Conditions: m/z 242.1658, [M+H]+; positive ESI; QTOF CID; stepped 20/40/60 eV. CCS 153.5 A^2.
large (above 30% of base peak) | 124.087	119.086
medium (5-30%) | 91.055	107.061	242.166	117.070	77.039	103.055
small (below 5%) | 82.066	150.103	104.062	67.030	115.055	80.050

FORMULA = C15H19N3
GROUPS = aniline nitrogen, benzene ring, pyrimidine
SMILES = c1(C)cc(C)nc(NC(C)c2ccccc2C)n1
